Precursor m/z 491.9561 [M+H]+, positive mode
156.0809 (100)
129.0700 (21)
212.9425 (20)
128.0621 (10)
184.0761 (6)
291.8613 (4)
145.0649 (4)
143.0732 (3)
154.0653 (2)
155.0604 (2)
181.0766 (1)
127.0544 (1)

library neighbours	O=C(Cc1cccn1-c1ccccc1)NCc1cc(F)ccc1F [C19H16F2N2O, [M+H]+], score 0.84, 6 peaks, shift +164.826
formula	C19H15Br2N3O3
fragments	291.8613 C7H4Br2NO2+; 212.9425 C7H4BrNO2+; 184.0761 C12H10NO+; 156.0809 C11H10N+; 143.0732 C10H9N+; 129.0700 C10H9+; 128.0621 C10H8+
name	Glycine, N-2-naphthalenyl-, 2-[(3,5-dibromo-2,4-dihydroxyphenyl)methylene]hydrazide
smiles	O=C(CNc1ccc2ccccc2c1)NN=Cc1cc(Br)c(O)c(Br)c1O
instrument	Orbitrap ID-X
collision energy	NCE 60%
